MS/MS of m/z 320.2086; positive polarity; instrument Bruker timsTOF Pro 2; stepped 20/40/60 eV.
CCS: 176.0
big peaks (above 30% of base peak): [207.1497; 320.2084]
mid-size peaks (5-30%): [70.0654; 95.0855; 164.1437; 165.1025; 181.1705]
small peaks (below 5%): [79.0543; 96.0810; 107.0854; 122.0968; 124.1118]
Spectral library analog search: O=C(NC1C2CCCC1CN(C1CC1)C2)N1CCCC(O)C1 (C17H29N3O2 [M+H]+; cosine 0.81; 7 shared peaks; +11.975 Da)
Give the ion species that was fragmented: [M+H]+
Possible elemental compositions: C16H25N5O2 (+1.6 ppm), C16H33NOS2 (+3.0 ppm), C15H30ClN3O2 (-4.2 ppm); 11 CHNOPSFCl formulas within 10 ppm
What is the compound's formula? C16H25N5O2
Assign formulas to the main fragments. 207.1497 C12H19N2O+; 181.1705 C11H21N2+; 165.1025 C9H13N2O+; 164.1437 C11H18N+; 70.0654 C4H8N+
Best-matching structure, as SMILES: Cc1noc(CNC(=O)NC2C3CCCC2CN(C2CC2)C3)n1
